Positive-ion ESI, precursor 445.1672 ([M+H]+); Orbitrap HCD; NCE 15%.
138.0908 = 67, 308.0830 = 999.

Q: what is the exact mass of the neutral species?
444.1598
Possible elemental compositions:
C25H21FN4O3 (+0.3 ppm), C18H31Cl2FN2O5 (+1.2 ppm), C17H20N10O5 (-4.3 ppm); 119 CHNOPSFCl formulas within 5 ppm
Molecular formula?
C25H21FN4O3
Main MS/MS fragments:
308.0830 C17H11FN3O2+; 138.0908 C8H12NO+
Which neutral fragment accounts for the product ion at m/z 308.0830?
C8H11NO
Proposed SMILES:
CCOc1ccc(NC(=O)c2cnn(-c3ccccc3)c2NC(=O)c2ccccc2F)cc1
